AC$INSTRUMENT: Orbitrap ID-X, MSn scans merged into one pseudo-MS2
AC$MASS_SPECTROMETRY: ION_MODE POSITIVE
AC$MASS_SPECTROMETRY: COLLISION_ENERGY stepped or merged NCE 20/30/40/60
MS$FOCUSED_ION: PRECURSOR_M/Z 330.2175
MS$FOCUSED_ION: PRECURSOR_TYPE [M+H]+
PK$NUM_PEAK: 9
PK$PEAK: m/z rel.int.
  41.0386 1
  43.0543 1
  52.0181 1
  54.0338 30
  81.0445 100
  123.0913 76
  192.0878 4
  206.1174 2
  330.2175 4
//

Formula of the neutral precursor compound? C19H27N3O2. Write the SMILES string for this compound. COc1cc2c(cc1OC)CCN(Cc1cnn(C(C)C)c1)CC2.
